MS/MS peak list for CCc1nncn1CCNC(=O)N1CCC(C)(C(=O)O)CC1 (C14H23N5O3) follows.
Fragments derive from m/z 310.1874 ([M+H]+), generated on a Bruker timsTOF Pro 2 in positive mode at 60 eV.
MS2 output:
Tall [over 30%]	81.0708 [C6H9+], 99.0559 [C4H7N2O+], 213.1241 [C10H17N2O3+]
Medium [5 to 30%]	71.0503 [C4H7O+], 79.0551 [C6H7+], 82.0660 [C5H8N+], 95.0496 [C6H7O+], 96.0812 [C6H10N+], 98.0971 [C6H12N+], 123.0922 [C7H11N2+], 124.0758 [C7H10NO+], 142.0867 [C7H12NO2+], 153.1032 [C8H13N2O+], 167.1184 [C9H15N2O+]
Short [up to 5%]	77.0395 [C6H5+], 87.0562 [C3H7N2O+]
Collision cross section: 167.2
